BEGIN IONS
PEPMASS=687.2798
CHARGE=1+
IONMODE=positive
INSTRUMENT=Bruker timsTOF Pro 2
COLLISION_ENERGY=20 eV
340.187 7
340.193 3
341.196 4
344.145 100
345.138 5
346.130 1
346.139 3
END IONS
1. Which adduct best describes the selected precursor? [2M+H]+
2. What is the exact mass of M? 343.1354
3. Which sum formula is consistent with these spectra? C18H21N3O2S
